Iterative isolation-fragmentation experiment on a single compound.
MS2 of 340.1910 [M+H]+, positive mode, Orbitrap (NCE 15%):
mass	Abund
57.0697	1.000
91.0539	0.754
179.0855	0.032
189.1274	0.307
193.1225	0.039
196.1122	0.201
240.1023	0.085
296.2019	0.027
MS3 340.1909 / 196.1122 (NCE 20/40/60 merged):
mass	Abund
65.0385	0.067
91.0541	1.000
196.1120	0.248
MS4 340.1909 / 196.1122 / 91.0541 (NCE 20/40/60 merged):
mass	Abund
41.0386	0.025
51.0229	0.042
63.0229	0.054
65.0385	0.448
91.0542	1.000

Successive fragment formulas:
C21H26NO3+, minus C7H12O3 gives C14H14N+, minus C7H7N gives C7H7+
Question: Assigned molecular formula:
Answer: C21H25NO3
Question: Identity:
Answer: benzyl 4,4-dimethyl-3-oxo-1-phenylpentylcarbamate
Question: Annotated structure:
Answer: CC(C)(C)C(=O)CC(NC(=O)OCc1ccccc1)c1ccccc1
